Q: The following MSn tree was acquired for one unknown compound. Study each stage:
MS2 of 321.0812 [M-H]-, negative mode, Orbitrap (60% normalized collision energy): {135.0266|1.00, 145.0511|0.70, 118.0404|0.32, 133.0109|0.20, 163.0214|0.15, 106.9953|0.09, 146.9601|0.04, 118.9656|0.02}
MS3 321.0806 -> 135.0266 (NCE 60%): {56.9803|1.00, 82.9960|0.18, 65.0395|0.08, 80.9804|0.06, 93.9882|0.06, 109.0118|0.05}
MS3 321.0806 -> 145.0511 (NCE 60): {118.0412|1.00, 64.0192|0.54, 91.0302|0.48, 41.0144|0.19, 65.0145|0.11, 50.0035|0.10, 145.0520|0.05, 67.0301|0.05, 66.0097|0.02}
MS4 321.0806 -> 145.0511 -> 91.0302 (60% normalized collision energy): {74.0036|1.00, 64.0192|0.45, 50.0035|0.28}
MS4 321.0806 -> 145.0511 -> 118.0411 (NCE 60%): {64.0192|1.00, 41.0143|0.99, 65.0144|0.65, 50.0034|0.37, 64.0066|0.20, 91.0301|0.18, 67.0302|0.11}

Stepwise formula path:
C17H13N4OS- -(C9H6N4O)-> C8H7S-
C17H13N4OS- -(C10H8OS)-> C7H5N4- -(C2H2N2)-> C5H3N2-
C17H13N4OS- -(C10H8OS)-> C7H5N4- -(CHN)-> C6H4N3-
{"formula": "C17H14N4OS", "smiles": "C(CNc1ncnc2ncccc12)(c1ccsc1)c1ccco1"}
